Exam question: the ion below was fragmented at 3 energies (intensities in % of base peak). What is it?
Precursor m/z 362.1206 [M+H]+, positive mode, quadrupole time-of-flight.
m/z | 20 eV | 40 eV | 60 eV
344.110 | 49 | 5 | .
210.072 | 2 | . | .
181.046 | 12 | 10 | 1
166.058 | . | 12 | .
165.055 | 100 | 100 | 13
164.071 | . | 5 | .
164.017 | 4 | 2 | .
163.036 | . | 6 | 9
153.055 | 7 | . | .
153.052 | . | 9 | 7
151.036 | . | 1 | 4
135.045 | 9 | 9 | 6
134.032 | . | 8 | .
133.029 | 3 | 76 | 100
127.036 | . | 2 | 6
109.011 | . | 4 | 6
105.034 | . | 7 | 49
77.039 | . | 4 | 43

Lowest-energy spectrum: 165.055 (C9H9O3+) on top. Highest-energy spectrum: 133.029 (C8H5O2+) on top.
Formula	C19H17F2NO4
Smiles	COc1ccc(CNC(=O)C2CC2c2ccc(F)c(F)c2)cc1C(=O)O
